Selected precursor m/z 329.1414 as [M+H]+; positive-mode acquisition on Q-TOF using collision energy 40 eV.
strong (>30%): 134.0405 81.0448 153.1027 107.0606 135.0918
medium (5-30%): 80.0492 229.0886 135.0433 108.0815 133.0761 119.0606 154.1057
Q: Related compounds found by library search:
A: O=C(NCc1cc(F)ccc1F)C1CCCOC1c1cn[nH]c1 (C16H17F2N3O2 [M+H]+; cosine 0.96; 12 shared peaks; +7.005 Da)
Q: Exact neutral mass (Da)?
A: 328.1336
Q: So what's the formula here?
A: C17H17FN4O2
Q: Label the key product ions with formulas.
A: 153.1027 C8H13N2O+; 135.0918 C8H11N2+; 134.0405 C8H5FN+; 107.0606 C6H7N2+; 81.0448 C4H5N2+
Q: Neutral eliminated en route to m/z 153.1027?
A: C9H5FN2O
Q: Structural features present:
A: amide; nitrile; benzene ring; pyrazole; aryl fluoride
Q: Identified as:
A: (2R,3R)-N-[(4-cyano-3-fluorophenyl)methyl]-2-(1H-pyrazol-4-yl)oxane-3-carboxamide
Q: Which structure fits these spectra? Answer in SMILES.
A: N#Cc1ccc(CNC(=O)C2CCCOC2c2cn[nH]c2)cc1F
